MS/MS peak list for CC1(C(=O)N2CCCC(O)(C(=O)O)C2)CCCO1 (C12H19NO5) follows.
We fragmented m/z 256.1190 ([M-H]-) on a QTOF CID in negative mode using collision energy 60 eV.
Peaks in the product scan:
[128.0704,11.0] C6H10NO2-
[124.0367,2.4]
[112.0889,2.6]
[110.0609,6.0] C6H8NO-
[108.0453,7.8] C6H6NO-
[98.0613,100.0] C5H8NO-
[97.0651,9.7] C6H9O-
[96.0458,2.2] C5H6NO-
[94.0310,12.8] C5H4NO-
[86.0246,7.9] C3H4NO2-
[84.0458,20.9] C4H6NO-
[83.0505,2.3] C5H7O-
[80.0514,3.6] C5H6N-
Ion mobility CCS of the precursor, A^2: 158.9
